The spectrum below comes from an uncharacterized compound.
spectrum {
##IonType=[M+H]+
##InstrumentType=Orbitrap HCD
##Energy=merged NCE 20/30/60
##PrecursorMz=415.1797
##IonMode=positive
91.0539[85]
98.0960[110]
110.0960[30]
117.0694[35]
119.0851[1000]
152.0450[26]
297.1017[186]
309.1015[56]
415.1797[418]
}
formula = C21H26N4O3S
smiles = Cc1ccc(C)c(Cn2nc3c(S(=O)(=O)N4CCCCCC4)cccn3c2=O)c1
